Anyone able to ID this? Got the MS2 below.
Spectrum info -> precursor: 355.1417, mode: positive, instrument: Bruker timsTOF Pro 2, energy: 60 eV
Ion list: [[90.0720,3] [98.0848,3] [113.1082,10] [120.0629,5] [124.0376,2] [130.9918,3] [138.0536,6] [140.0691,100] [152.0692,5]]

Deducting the [M+H]+ adduct from the precursor gives 355.1417 - 1.0073 = 354.1344 Da.
Accurate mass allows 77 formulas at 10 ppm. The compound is C13H21F3N4O2S (+2.0 ppm, 4 rings plus double bonds).
Fragment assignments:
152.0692 C6H9F3N+, loss of C7H13N3O2S
140.0691 C5H9F3N+, loss of C8H13N3O2S
138.0536 C5H7F3N+, loss of C8H15N3O2S
130.9918 C3H3N2O2S+, loss of C10H19F3N2
120.0629 C5H8F2N+, loss of C8H14FN3O2S
113.1082 C6H13N2+, loss of C7H9F3N2O2S
Structure: c1nc(S(=O)(=O)N2CCN(C(C)C(F)(F)F)CC2)cn1C(C)C (C13H21F3N4O2S).
Mirror-image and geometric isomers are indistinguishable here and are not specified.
